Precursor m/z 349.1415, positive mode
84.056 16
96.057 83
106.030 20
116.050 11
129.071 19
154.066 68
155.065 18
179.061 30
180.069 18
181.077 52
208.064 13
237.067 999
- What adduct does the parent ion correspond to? [M+H]+
- exact_mass_neutral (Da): 348.1335
- Formulas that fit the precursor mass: C11H21F4N4O2P (+1.1 ppm), C18H16N6O2 (+2.2 ppm), C11H25FN2O7S (-7.0 ppm), C15H20N6O2S (-7.5 ppm), C13H14F2N10 (-8.3 ppm); 84 CHNOPSFCl formulas within 10 ppm
- Empirical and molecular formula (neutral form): C18H16N6O2
- Propose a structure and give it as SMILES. Cn1cnnc1CNC(=O)c1cc(-c2ccco2)nn1-c1ccccc1
- Instrument: Bruker timsTOF Pro 2
- Which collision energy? 40 eV
- Collision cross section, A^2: 190.7
